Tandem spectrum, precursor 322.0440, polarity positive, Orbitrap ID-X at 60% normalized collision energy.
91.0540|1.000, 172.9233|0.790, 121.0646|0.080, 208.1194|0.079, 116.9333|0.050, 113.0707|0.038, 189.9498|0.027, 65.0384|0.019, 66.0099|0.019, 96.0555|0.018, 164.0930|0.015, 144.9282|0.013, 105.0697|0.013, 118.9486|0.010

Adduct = [M+H]+
Neutral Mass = 321.0364
Formula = C15H16BrNO2
Groups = amide, benzene ring, furan, aryl bromide
Name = 5-bromo-N-(4-phenylbutyl)furan-2-carboxamide
Smiles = O=C(NCCCCc1ccccc1)c1ccc(Br)o1
